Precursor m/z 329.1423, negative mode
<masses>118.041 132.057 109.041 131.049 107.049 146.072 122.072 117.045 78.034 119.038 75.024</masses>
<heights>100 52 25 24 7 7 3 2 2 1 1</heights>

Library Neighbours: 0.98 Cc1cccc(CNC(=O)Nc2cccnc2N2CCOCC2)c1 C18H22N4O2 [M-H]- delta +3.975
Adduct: [M-H]-
Neutral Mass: 330.1492
Formula: C17H19FN4O2
Precursor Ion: C17H18FN4O2-
Groups: urea; benzene ring; pyridine; morpholine; aryl fluoride
Smiles: O=C(NCc1cccc(F)c1)Nc1cccnc1N1CCOCC1
Instrument: Bruker timsTOF Pro 2
Collision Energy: 60 eV
Ccs: 180.2
